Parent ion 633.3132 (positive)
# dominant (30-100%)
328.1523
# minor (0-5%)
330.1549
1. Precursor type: [2M+Na]+
2. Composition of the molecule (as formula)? C17H23NO4
3. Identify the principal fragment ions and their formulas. 328.1523 C17H23NNaO4+
4. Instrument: Bruker timsTOF Pro 2
5. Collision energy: 20 eV
6. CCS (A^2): 245.6
